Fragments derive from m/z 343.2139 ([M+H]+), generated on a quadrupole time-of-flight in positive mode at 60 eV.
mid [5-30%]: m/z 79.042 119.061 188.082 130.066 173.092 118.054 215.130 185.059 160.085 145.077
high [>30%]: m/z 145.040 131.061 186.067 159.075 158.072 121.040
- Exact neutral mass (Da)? 342.2056
- formula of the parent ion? C19H27N4O2+
- Interpreted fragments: 215.130 C12H15N4+, 188.082 C10H10N3O+, 186.067 C10H8N3O+, 158.072 C9H8N3+, 145.040 C8H5N2O+, 121.040 C6H5N2O+, 79.042 C5H5N+
- Fragment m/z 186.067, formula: C10H8N3O+
- What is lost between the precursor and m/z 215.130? C7H12O2
- Proposed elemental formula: C19H26N4O2
- How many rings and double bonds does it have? 9
- Which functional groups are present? amide, pyridine, pyrazole
- What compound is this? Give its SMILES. Cc1c(C(=O)N2CCOC(C(C)(C)C)CC2)cnn1-c1ccncc1
